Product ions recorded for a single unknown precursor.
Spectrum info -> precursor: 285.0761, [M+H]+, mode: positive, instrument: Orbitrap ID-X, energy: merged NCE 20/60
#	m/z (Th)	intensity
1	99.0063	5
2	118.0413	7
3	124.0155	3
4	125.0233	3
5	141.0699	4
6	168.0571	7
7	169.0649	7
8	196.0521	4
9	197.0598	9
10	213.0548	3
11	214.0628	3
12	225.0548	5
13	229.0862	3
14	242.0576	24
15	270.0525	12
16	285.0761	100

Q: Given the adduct [M+H]+, what is the neutral mass? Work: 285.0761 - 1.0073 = 284.0688 Da.
Mass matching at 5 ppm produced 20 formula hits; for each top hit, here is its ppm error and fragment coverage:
C8H14ClFN4O4 +0.2 ppm, 83%
C7H14FN4O5P +0.8 ppm, 93%
C16H12O5 +1.2 ppm, 95%
C14H14F2O2S +2.0 ppm, 82%
C10H13N4O4P +4.9 ppm, 81%
Given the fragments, C16H12O5 is the most plausible formula (+1.2 ppm; RDBE 11).
Candidate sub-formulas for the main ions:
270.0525 C15H10O5+, loss of a methyl radical (CH3)
242.0576 C14H10O4+, loss of C2H3O
225.0548 C14H9O3+, loss of C2H4O2
118.0413 C8H6O+, loss of C8H7O4
Structure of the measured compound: Glycitein, C16H12O5, COc1cc2c(=O)c(-c3ccc(O)cc3)coc2cc1O.
Biosynthetic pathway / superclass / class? Shikimates and Phenylpropanoids > Isoflavonoids
Family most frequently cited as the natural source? Fabaceae
